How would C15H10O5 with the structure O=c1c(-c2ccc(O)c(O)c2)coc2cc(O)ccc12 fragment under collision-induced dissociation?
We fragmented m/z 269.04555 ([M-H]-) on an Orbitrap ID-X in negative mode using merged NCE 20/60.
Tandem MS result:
TALL: 269.04442
MEDIUM: 213.05473 / 211.03907
SHORT: 91.01828 / 241.04960 / 226.02623 / 195.04418
